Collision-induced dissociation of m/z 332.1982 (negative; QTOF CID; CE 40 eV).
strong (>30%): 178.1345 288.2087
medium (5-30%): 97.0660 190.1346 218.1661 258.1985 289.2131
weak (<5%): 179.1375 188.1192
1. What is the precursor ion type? [M-H]-
2. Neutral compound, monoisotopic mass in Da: 333.2052
3. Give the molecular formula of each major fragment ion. 288.2087 C17H26N3O-, 258.1985 C16H24N3-, 190.1346 C11H16N3-, 178.1345 C10H16N3-, 97.0660 C6H9O-
4. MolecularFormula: C18H27N3O3
5. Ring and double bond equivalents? 7
6. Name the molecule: rac-(3aR,7aR)-2-(2-tert-butyl-5,6-dimethylpyrimidin-4-yl)-octahydropyrano[3,4-c]pyrrole-7a-carboxylic acid
7. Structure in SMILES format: Cc1nc(C(C)(C)C)nc(N2CC3COCCC3(C(=O)O)C2)c1C
